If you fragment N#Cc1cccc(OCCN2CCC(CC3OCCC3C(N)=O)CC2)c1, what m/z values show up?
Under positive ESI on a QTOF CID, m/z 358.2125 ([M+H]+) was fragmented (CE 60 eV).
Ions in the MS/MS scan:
+++ 30-100%	82.0658, 84.0812, 91.0549, 96.0809, 108.0815, 116.0499, 118.0660, 146.0603, 168.1387, 175.0871
++ 5-30%	77.0389, 79.0544, 80.0499, 98.0967, 102.0342, 227.1184
Collision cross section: 185.2
